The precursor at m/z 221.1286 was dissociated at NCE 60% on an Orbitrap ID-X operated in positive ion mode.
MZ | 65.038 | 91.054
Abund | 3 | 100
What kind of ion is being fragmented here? [M+H]+. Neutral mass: 220.1212. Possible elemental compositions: C12H16N2O2 (+0.7 ppm), C9H17FN2O3 (-4.5 ppm), C7H17ClN6 (+4.5 ppm). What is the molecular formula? C12H16N2O2. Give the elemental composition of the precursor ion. C12H17N2O2+. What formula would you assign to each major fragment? 91.054 C7H7+. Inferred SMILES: N(C(=O)OCc1ccccc1)C1CCNC1. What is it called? (S)-3-N-Cbz-aminopyrrolidine.
